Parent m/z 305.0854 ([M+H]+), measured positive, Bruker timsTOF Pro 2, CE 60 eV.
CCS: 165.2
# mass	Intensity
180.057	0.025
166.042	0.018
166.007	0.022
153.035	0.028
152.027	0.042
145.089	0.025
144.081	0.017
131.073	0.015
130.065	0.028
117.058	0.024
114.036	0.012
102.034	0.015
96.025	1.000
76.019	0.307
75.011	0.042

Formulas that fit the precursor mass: C13H17FO5S (+0.2 ppm), C10H22Cl2N2O2S (+0.7 ppm), C16H14ClFN2O (+0.8 ppm), C15H19Cl2FO (-5.2 ppm); 59 CHNOPSFCl formulas within 10 ppm
What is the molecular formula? C16H14ClFN2O
Give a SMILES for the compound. O=C(c1ncccc1F)N1CCCCc2cc(Cl)ccc21
Name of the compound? 7-chloro-1-(3-fluoropyridine-2-carbonyl)-2,3,4,5-tetrahydro-1H-1-benzazepine
